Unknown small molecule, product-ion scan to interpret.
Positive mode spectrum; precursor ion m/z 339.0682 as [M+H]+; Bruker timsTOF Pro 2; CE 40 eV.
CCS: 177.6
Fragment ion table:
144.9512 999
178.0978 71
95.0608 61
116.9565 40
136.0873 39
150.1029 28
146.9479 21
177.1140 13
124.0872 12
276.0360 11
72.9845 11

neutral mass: 338.0604
precursor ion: C14H16ClN4O2S+
fragments: 178.0978 C9H12N3O+, 144.9512 C5H2ClOS+, 136.0873 C7H10N3+, 116.9565 C4H2ClS+, 95.0608 C5H7N2+
formula: C14H15ClN4O2S
rdbe: 9
groups: amide, lactam, thiophene, pyrazole, aryl chloride
smiles: Cn1nccc1C1NC(=O)CCC1NC(=O)c1ccsc1Cl
